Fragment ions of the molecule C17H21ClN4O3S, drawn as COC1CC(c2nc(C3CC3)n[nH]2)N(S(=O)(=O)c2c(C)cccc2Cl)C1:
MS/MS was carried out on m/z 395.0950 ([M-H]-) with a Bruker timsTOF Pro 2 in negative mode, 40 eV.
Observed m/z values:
146.0726 83 C8H8N3-
147.0801 24
148.0882 58 C8H10N3-
163.0747 26
178.0985 46 C9H12N3O-
188.9782 33 C7H6ClO2S-
203.9898 19 C7H7ClNO2S-
213.9737 100 C8H5ClNO2S-
Ion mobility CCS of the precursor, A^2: 181.9
